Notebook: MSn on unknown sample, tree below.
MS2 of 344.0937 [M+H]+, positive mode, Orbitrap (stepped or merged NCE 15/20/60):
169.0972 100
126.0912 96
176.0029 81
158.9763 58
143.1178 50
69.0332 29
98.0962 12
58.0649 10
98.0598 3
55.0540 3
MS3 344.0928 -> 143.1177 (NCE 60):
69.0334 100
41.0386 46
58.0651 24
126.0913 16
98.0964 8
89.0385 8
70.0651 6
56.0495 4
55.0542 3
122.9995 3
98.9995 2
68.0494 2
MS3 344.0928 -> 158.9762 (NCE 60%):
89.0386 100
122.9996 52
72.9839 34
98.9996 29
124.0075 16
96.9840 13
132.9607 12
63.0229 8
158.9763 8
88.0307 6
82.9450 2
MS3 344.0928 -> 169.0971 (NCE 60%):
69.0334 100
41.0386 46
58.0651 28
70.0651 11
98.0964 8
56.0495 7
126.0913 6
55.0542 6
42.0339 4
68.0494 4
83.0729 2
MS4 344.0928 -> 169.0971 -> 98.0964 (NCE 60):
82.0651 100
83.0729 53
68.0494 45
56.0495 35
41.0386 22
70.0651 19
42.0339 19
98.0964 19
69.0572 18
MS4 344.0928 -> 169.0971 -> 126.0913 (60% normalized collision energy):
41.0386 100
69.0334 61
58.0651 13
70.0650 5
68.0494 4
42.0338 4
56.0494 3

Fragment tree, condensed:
C15H20Cl2N3O2+ -(C8H5Cl2NO)-> C7H15N2O+
C15H20Cl2N3O2+ -(C8H15N3O2)-> C7H5Cl2+
C15H20Cl2N3O2+ -(C7H7Cl2N)-> C8H13N2O2+ -(C2HNO2)-> C6H12N+
C15H20Cl2N3O2+ -(C7H7Cl2N)-> C8H13N2O2+ -(CHNO)-> C7H12NO+
Q: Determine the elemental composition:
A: C15H19Cl2N3O2
Q: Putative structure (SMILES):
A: CC(CN1CCCC1=O)NC(=O)NCc1cccc(Cl)c1Cl
